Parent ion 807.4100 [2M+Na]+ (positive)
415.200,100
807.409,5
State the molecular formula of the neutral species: C24H28N2O3. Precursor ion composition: C48H56N4NaO6+. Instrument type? Bruker timsTOF Pro 2. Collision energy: 20 eV. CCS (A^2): 280.8.
